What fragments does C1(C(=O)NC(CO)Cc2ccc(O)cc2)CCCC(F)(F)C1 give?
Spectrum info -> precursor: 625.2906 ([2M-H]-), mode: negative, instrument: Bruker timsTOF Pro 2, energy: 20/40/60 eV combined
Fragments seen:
{142.0674 = 4 = C7H9FNO- / 149.0610 = 5 = C9H9O2- / 292.1355 = 12 = C16H19FNO3- / 312.1420 = 100 = C16H20F2NO3-}
CCS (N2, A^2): 246.1
